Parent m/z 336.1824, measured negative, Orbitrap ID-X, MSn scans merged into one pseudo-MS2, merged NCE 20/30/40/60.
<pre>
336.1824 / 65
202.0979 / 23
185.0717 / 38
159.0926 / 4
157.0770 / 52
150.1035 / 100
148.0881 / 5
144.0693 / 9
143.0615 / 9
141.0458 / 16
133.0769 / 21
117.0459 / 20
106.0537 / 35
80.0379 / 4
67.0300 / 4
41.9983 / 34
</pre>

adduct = [M-H]-
candidate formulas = C11H27N7O3S (+0.2 ppm), C15H28FNO6 (-1.2 ppm), C19H23N5O (-1.7 ppm), C18H27NO5 (+2.2 ppm); 11 CHNOPSFCl formulas within 5 ppm
formula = C19H23N5O
diagnostic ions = 41.9983 = cyanate
smiles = n1c(CC)n(CC(=O)N2CCCCC2c2ncc[nH]2)c2ccccc12
